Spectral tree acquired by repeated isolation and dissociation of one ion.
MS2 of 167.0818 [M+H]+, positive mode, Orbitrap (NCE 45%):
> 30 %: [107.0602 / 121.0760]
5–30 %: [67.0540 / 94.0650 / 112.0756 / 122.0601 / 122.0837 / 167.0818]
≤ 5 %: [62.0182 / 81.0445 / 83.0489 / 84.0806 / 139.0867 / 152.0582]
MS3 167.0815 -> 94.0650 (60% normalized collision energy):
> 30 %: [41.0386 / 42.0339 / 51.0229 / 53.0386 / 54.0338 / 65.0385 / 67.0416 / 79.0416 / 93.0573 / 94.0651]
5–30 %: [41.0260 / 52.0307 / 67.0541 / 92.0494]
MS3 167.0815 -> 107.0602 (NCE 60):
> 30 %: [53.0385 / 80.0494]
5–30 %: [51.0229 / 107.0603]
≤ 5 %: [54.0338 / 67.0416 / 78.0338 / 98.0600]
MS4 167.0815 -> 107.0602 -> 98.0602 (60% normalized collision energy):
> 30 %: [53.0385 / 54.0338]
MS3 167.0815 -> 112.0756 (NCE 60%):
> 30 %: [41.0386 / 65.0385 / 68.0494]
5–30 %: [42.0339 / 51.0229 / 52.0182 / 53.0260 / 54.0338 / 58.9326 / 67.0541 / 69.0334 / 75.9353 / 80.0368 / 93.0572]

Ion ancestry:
C8H11N2O2+ -(C2H4O2)-> C6H7N2+
C8H11N2O2+ -(C2HNO)-> C6H10NO+
Q: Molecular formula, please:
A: C8H10N2O2
Q: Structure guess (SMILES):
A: C(C)(C)(C(=O)O)c1cncnc1
